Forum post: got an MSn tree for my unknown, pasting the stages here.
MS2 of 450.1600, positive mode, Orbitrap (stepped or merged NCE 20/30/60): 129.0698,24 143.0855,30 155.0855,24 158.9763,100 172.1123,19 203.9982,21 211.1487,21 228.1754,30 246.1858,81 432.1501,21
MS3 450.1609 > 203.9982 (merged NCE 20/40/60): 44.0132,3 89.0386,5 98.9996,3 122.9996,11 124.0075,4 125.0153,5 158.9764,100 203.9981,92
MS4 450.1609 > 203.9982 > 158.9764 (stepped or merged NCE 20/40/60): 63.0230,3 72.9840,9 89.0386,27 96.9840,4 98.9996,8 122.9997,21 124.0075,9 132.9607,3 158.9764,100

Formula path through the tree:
C24H30Cl2NO3+ -(C16H22O2)-> C8H8Cl2NO+ -(CH3NO)-> C7H5Cl2+
1. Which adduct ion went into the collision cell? [M+H]+
2. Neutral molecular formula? C24H29Cl2NO3
3. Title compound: Mevidalen
4. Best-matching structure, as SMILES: CC1c2cccc(CCC(C)(C)O)c2CC(CO)N1C(=O)Cc1c(Cl)cccc1Cl
